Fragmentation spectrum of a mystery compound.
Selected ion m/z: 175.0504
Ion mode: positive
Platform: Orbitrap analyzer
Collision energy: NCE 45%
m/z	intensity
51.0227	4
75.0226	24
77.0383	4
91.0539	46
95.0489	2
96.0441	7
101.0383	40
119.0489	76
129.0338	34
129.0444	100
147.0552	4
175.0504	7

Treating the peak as [M+H]+ leaves a neutral of 175.0504 - 1.0073 = 174.0431 Da.
Entry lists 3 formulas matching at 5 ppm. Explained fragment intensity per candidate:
C9H6N2O2 +1.1 ppm, 100%
C4H9F3N2S -4.2 ppm, 0%
C6H10ClF3 +4.7 ppm, 0%
Result: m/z 129.0444 explained (C8H5N2+, C9H6N2O2); not explained (C6H10ClF3).
Scoring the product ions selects C9H6N2O2 (mass error +1.1 ppm, RDBE 8).
Fragment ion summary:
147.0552 C8H7N2O+, loss of carbon monoxide (CO)
129.0444 C8H5N2+, loss of formic acid (or H2O + CO) (CH2O2)
77.0383 C6H5+, loss of C3H2N2O2; phenyl
Annotated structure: cinnoline-3-carboxylic acid (C9H6N2O2), O=C(O)c1cc2ccccc2nn1
